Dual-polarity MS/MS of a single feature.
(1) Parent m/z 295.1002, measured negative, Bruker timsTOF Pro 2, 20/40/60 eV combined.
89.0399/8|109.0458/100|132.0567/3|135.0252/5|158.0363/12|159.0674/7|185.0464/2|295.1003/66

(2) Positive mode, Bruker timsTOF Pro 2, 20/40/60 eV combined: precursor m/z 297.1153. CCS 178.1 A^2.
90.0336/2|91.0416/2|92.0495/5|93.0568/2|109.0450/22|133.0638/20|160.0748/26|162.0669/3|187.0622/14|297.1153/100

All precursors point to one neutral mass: 296.1075 from 295.1002 as [M-H]-; 296.1080 from 297.1153 as [M+H]+.
Question: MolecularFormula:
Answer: C16H13FN4O
Question: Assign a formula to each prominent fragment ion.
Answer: from the [M-H]- precursor, 159.0674 C8H7N4-; 135.0252 C8H4FO-; 109.0458 C7H6F-; 89.0399 C7H5-
Question: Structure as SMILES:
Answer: O=C(Cc1cccc(F)c1)Nc1cccc(-n2cnnc2)c1
